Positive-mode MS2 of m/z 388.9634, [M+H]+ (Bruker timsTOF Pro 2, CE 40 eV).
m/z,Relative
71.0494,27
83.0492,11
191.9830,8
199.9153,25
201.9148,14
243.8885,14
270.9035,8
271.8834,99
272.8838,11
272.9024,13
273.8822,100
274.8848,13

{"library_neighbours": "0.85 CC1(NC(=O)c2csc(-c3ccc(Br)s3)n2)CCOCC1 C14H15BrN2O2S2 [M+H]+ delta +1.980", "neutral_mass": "387.9551", "formula": "C13H13BrN2O3S2", "fragments": "191.9830 C8H4N2S2+; 83.0492 C5H7O+; 71.0494 C4H7O+", "smiles": "O=C(NC1(CO)CCOC1)c1csc(-c2ccc(Br)s2)n1"}
